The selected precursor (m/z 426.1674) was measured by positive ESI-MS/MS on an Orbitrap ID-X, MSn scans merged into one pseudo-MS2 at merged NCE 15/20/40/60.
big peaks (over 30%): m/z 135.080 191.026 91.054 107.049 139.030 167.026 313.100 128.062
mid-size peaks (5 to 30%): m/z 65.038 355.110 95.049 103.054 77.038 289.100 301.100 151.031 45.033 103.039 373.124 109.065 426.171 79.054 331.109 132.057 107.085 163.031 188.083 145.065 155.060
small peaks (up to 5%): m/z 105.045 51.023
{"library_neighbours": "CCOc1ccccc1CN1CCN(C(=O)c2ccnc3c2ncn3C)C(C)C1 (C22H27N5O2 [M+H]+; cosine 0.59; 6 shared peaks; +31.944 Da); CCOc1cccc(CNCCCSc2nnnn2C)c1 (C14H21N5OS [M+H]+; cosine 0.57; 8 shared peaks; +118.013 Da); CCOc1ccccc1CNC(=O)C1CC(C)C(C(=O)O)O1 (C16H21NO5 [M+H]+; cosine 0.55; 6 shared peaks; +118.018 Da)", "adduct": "[M+NH4]+", "formula": "C21H25ClO6", "fragments": "191.026 C11H8ClO+, 139.030 C8H8Cl+, 135.080 C9H11O+, 107.049 C7H7O+, 91.054 C7H7+", "groups": "alcohol; benzene ring; aryl chloride", "smiles": "CCOc1ccc(Cc2cc(C3OC(CO)C(O)C(O)C3O)ccc2Cl)cc1", "name": "Dapagliflozin"}
